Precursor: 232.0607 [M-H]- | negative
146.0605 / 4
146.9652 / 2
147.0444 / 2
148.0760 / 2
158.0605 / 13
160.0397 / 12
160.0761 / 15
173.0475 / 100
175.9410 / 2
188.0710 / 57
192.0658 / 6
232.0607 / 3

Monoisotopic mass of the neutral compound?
233.0688
Candidate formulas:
C6H12N5O3P (+0.9 ppm), C13H12FNS (+2.3 ppm), C12H11NO4 (-3.6 ppm); 6 CHNOPSFCl formulas within 5 ppm
What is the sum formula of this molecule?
C12H11NO4
Which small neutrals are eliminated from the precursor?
CO2 (carbon dioxide) to 188.0710
Please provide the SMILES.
Cc1ccc2c(c1)C(=O)N(C(C)C(=O)O)C2=O
Instrument:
Orbitrap ID-X
Which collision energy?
20% (normalized)
